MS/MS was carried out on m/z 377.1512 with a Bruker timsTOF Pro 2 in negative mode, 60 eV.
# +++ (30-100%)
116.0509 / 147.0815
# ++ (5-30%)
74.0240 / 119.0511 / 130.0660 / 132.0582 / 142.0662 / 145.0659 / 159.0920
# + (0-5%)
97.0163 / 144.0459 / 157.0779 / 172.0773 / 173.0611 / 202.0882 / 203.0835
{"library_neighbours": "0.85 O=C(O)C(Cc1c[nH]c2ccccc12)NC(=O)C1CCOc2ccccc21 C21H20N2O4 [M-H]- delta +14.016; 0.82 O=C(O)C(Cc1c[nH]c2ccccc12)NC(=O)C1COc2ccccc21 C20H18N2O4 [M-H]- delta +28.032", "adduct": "[M-H]-", "candidate_formulas": "C17H25F3N2O2S (-1.1 ppm), C22H22N2O4 (+1.4 ppm), C15H19FN8O3 (+5.5 ppm); 103 CHNOPSFCl formulas within 10 ppm", "formula": "C22H22N2O4", "precursor_ion": "C22H21N2O4-", "fragments": "159.0920 C10H11N2-, 147.0815 C10H11O-, 145.0659 C10H9O-, 142.0662 C10H8N-, 132.0582 C9H8O-, 119.0511 C8H7O-, 116.0509 C8H6N-, 74.0240 C2H4NO2-", "rdbe": "13", "groups": "carboxylic acid, amide, benzene ring, indole", "smiles": "O=C(CC1CCOc2ccccc21)NC(Cc1c[nH]c2ccccc12)C(=O)O"}
